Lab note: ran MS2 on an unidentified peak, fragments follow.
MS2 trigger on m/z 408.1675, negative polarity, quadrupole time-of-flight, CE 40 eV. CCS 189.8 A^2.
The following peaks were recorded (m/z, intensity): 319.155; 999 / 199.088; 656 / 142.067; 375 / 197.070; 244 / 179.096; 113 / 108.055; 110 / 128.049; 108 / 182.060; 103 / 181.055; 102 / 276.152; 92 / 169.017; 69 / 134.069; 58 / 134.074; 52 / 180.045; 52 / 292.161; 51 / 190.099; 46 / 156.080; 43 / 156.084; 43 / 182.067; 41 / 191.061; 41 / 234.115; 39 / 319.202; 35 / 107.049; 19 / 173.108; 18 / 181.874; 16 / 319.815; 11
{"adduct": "[M+HCOO]-", "formula": "C20H21N5O2", "smiles": "C1Cc2c(cnn2C)C(C(N)=O)N1C(=O)CCc1cncc2ccccc12", "name": "5-[3-(isoquinolin-4-yl)propanoyl]-1-methyl-1H,4H,5H,6H,7H-pyrazolo[4,3-c]pyridine-4-carboxamide"}
